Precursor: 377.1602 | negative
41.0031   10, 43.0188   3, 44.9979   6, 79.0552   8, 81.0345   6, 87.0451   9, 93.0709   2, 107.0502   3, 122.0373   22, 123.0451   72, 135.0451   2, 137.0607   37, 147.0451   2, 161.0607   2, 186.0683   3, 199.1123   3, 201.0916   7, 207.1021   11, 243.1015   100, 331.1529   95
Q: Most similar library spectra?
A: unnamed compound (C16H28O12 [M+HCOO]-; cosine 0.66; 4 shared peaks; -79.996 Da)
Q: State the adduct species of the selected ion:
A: [M+HCOO]-
Q: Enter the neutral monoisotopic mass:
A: 332.1624
Q: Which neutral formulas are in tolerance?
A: C19H24O5 (-1.1 ppm), C10H26F2N6S2 (-2.5 ppm), C12H21FN6O4 (+3.5 ppm), C10H18F2N10O (-4.0 ppm), C8H26ClN8O2P (+4.5 ppm); 23 CHNOPSFCl formulas within 5 ppm
Q: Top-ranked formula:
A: C19H24O5
Q: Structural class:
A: Benzene and substituted derivatives / Diphenylethers
Q: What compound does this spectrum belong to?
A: 1-[2-hydroxy-4-(3-hydroxy-5-methylphenoxy)-6-methylphenyl]-3-methylbutane-2,3-diol
Q: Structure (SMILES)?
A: Cc1cc(O)cc(Oc2cc(C)c(CC(O)C(C)(C)O)c(O)c2)c1
Q: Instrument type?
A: Orbitrap ID-X, MSn scans merged into one pseudo-MS2
Q: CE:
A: stepped or merged NCE 15/20/40/60
